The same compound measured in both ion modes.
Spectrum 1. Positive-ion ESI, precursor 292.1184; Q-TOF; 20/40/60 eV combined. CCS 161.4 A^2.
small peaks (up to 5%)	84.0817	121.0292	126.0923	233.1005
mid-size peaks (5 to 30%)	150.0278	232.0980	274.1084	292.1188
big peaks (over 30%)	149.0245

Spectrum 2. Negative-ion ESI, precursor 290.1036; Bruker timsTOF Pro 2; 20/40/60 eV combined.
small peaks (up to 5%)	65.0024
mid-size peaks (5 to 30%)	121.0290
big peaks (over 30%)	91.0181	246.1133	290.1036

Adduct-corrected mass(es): 291.1111 from 292.1184 as [M+H]+; 291.1109 from 290.1036 as [M-H]-.
Formula: C15H17NO5
Fragments: from the [M-H]- precursor, 246.1133 C14H16NO3-, 121.0290 C7H5O2-, 91.0181 C6H3O-
Smiles: c1ccc(C(=O)N2CCCCC2CC(=O)O)c2c1OCO2
